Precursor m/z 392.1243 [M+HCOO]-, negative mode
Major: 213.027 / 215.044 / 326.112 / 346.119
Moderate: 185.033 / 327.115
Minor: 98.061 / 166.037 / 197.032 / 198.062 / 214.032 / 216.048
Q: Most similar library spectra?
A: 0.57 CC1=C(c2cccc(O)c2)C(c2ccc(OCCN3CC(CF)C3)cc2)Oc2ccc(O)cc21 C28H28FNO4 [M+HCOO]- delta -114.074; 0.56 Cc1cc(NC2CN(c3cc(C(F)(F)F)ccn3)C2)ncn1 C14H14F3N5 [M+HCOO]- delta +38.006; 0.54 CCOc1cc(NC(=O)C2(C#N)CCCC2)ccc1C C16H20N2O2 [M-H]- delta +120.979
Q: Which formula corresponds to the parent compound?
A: C15H17F4N3O2
Q: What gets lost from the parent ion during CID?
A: CH2O2 (formic acid from the adduct) to 346.119
Q: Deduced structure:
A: NC(=O)C1CCCN(C(=O)CNc2cc(C(F)(F)F)ccc2F)C1
Q: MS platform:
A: Bruker timsTOF Pro 2
Q: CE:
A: stepped 20/40/60 eV
Q: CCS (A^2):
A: 181.8
